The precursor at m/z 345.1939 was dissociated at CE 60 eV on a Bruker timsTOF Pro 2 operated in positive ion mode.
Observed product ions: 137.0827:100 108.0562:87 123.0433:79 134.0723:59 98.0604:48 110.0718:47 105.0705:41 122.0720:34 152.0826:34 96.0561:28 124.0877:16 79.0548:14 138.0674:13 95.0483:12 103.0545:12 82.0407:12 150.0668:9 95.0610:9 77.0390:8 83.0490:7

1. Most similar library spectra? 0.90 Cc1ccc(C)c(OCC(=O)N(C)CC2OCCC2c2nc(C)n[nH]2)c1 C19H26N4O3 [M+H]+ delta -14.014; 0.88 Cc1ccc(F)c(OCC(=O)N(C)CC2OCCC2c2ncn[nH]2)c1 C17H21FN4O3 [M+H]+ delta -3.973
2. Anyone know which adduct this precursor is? [M+H]+
3. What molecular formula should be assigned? C18H24N4O3
4. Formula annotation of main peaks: 137.0827 C6H9N4+, 134.0723 C7H8N3+, 123.0433 C7H7O2+, 108.0562 C5H6N3+, 98.0604 C5H8NO+
5. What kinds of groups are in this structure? amide; benzene ring
6. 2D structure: Cc1cccc(C)c1OCC(=O)N(C)CC1OCCC1c1ncn[nH]1
